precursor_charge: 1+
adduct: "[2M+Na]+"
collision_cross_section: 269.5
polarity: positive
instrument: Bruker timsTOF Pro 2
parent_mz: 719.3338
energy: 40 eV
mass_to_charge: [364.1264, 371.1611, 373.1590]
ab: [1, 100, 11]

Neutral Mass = 348.1719
Formula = C15H28N2O5S
